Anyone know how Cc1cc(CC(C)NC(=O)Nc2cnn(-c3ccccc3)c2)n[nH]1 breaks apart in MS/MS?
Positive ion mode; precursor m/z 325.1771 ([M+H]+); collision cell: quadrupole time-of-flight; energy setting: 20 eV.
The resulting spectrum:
large [above 30% of base peak]: 123.092 140.119 160.088 166.098
medium [5-30%]: 186.067 325.177
